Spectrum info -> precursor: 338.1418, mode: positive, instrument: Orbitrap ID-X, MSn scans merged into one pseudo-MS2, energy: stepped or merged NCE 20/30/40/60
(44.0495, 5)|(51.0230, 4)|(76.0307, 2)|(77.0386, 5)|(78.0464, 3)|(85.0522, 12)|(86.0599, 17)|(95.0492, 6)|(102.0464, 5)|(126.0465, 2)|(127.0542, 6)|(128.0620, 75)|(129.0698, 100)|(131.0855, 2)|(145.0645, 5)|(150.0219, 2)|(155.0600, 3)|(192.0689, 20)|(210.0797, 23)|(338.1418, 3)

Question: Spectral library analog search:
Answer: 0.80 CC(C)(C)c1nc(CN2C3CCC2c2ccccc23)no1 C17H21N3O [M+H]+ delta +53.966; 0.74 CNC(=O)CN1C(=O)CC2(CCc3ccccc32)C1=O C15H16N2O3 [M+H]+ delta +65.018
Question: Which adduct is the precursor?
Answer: [M+H]+
Question: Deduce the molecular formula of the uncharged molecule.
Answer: C17H23NO4S
Question: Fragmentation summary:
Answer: 210.0797 C7H16NO4S+; 192.0689 C7H14NO3S+; 129.0698 C10H9+; 128.0620 C10H8+; 86.0599 C4H8NO+
Question: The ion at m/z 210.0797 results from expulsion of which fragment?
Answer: C10H8
Question: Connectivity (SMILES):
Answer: CC(C)S(=O)(=O)CC(=O)N1CCOC2(CCc3ccccc32)C1
